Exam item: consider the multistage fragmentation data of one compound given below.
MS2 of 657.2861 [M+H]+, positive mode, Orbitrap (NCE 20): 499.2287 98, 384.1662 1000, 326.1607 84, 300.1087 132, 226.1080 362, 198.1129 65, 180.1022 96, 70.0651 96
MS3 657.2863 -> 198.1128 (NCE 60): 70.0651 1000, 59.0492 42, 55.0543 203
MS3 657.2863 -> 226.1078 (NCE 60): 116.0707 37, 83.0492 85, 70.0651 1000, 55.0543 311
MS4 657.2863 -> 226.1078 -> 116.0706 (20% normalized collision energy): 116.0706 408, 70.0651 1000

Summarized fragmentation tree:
C30H45N2O14+ -(C20H29NO11)-> C10H16NO3+
C30H45N2O14+ -(C19H29NO10)-> C11H16NO4+ -(C6H6O2)-> C5H10NO2+
Which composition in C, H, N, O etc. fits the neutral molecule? C30H44N2O14
Title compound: amyloid P-IN-1
Q: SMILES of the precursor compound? O=C(OCOC(=O)C1CCCN1C(=O)CCCCC(=O)N1CCCC1C(=O)OCOC(=O)OC1CCOCC1)OC1CCOCC1
